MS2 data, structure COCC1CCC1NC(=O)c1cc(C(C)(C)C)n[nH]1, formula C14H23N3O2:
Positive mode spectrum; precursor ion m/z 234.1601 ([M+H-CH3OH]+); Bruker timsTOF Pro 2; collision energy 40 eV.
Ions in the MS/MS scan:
1) mass=95.024, height=5 "C4H3N2O+"
2) mass=95.088, height=4
3) mass=107.063, height=5
4) mass=108.068, height=5 "C6H8N2+"
5) mass=136.063, height=10 "C7H8N2O+"
6) mass=150.104, height=5 "C8H12N3+"
7) mass=151.087, height=100 "C8H11N2O+"
8) mass=152.104, height=3
CCS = 157.4
